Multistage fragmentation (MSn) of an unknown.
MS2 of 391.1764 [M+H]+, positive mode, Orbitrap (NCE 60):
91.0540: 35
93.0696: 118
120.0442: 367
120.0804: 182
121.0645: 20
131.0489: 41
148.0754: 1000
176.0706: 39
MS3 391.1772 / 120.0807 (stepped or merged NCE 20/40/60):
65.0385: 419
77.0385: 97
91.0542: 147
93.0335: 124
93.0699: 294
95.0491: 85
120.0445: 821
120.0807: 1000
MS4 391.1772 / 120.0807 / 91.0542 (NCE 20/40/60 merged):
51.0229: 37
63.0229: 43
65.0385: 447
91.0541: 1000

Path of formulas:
C22H23N4O3+, minus C14H13N3O3 gives C8H10N+, minus CH3N gives C7H7+
{"formula": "C22H22N4O3", "smiles": "CC1Oc2ccccc2N(CC(=O)NCc2ccccc2Cn2ccnc2)C1=O"}
